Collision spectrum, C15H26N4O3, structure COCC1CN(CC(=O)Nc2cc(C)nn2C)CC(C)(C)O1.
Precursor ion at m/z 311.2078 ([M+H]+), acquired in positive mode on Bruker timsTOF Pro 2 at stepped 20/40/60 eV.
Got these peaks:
98.098 23%
124.088 15%
138.067 10%
172.134 90%
181.109 15%
207.125 8%
239.151 15%
311.208 100%
Ion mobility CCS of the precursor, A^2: 181.1
